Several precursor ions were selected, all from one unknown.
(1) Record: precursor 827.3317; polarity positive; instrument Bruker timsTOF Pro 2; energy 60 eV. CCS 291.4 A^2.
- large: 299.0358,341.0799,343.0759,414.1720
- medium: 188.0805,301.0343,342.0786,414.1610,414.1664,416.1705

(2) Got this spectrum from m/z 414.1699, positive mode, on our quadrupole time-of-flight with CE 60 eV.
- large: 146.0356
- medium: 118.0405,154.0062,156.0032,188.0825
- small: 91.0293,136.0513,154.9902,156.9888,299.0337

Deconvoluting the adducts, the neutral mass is 413.1622 from 827.3317 as [2M+H]+; 413.1626 from 414.1699 as [M+H]+.
Formula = C21H24ClN5O2
Fragments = from the [M+H]+ precursor, 188.0825 C10H10N3O+; 154.0062 C7H5ClNO+; 146.0356 C7H4N3O+; 118.0405 C6H4N3+
Smiles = CC(C)CNC(=O)c1ccc(NC(=O)c2cnc3c(cnn3C(C)C)c2)cc1Cl
